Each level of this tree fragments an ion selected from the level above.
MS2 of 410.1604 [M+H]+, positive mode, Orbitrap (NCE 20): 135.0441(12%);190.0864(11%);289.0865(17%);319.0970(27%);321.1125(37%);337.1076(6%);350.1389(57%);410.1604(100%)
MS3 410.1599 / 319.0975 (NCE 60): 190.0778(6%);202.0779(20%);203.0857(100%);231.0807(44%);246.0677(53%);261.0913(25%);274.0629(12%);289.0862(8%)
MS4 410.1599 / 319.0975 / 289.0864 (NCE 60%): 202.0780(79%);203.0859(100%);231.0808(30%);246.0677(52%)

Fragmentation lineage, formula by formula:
C23H24NO6+, minus C3H9NO2 gives C20H15O4+, minus CH2O gives C19H13O3+
Chemical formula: C23H23NO6
Name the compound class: Benzophenanthridine alkaloids / Hexahydrobenzophenanthridine alkaloids
Compound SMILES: CC(=O)OC1Cc2cc3c(cc2C2N(C)Cc4c(ccc5c4OCO5)C12C)OCO3
Can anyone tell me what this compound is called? Acetylcorynoline
Which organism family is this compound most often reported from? Papaveraceae
